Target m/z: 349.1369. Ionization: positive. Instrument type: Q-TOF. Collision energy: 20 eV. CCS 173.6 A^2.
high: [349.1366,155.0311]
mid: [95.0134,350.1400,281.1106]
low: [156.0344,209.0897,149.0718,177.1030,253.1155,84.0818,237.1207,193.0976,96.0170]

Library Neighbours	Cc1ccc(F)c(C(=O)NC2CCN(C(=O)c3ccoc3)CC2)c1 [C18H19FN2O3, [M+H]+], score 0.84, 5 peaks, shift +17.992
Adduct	[M+H]+
Candidate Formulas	C11H24ClF2N4O2P (+0.8 ppm), C13H22ClFN6S (-0.9 ppm), C18H18F2N2O3 (+3.1 ppm), C12H21ClN6O4 (-4.8 ppm); 85 CHNOPSFCl formulas within 10 ppm
Formula	C18H18F2N2O3
Smiles	N1(C(=O)c2ccoc2)CCCN(C(=O)c2cc(C)c(F)cc2F)CC1
